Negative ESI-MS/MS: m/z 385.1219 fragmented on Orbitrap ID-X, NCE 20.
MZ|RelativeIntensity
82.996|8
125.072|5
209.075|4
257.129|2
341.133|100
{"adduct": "[M-H]-", "candidate_formulas": "C15H20ClF5N4 (-1.3 ppm), C20H22N2O4S (-2.2 ppm), C11H24FN6O4PS (-2.5 ppm), C17H24Cl2N4O2 (+4.0 ppm); 71 CHNOPSFCl formulas within 5 ppm", "formula": "C20H22N2O4S", "fragments": "341.133 C19H21N2O2S-; 125.072 C6H9N2O-; 82.996 C4H3S-", "neutral_losses": "CO2 (carbon dioxide) to 341.133", "groups": "carboxylic acid, amide, benzene ring, piperidine, thiophene", "smiles": "C1(NC(=O)c2ccc(C(=O)O)s2)CCN(C(=O)CCc2ccccc2)CC1"}
